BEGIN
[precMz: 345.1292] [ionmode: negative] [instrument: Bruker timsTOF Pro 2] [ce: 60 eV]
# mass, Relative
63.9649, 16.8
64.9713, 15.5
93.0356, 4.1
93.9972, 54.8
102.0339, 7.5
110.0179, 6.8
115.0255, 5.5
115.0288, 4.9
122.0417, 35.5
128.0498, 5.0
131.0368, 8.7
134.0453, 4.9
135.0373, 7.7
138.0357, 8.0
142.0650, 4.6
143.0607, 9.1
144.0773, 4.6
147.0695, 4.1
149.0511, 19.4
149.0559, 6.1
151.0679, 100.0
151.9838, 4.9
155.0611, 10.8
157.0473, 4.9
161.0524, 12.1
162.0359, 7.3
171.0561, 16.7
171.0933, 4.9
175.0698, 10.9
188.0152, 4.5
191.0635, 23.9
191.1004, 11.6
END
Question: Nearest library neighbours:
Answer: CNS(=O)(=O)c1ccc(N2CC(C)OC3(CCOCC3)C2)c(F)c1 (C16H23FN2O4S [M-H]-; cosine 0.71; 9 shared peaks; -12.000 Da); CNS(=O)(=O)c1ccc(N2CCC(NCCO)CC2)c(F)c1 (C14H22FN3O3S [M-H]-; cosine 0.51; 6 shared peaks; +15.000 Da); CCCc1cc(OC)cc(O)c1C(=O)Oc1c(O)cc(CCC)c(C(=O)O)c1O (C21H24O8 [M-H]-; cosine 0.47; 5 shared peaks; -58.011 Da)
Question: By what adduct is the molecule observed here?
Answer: [M-H]-
Question: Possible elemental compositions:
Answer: C15H23FN2O4S (+0.6 ppm), C18H20ClFN4 (+1.2 ppm), C14H25ClF2O5 (+1.8 ppm), C17H21F3O4 (-7.9 ppm); 76 CHNOPSFCl formulas within 10 ppm
Question: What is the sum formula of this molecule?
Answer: C15H23FN2O4S
Question: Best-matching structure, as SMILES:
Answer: CNS(=O)(=O)c1ccc(N2CC(COC)OC(C)(C)C2)c(F)c1
Question: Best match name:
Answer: 3-fluoro-4-[6-(methoxymethyl)-2,2-dimethylmorpholin-4-yl]-N-methylbenzene-1-sulfonamide
